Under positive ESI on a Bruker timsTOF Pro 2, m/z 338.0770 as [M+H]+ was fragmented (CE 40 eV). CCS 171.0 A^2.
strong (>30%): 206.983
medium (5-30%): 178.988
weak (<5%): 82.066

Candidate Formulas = C14H15ClF3NO3 (+1.4 ppm), C15H16NO6P (-5.3 ppm), C7H21Cl2N7S2 (+6.0 ppm), C8H13F5N5O2P (-8.8 ppm); 96 CHNOPSFCl formulas within 10 ppm
Formula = C14H15ClF3NO3
Precursor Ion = C14H16ClF3NO3+
Name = [(2S,4R)-1-[4-chloro-3-(trifluoromethyl)benzoyl]-4-methoxypyrrolidin-2-yl]methanol
Smiles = COC1CC(CO)N(C(=O)c2ccc(Cl)c(C(F)(F)F)c2)C1
